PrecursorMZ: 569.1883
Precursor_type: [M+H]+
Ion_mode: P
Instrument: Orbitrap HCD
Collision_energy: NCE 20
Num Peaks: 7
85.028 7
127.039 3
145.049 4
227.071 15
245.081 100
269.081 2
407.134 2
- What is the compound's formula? C26H32O14
- Natural-product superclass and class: Shikimates and Phenylpropanoids > Stilbenoids > Monomeric stilbenes
- Structure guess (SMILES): OCC1OC(Oc2cc(O)cc(C=Cc3ccc(OC4OC(CO)C(O)C(O)C4O)cc3O)c2)C(O)C(O)C1O
- Exam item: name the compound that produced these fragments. Mulberroside A
- Which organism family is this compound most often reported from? Moraceae
